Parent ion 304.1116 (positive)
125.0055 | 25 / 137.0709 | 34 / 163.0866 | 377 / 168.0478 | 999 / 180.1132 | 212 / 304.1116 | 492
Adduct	[M+H]+
Formula	C15H17N3O2S
Precursor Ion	C15H18N3O2S+
Groups	amide; thiophene
Smiles	O=C(Cc1cccs1)NCCn1nc2c(cc1=O)CCC2
Instrument	Orbitrap ID-X
Collision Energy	20% (normalized)
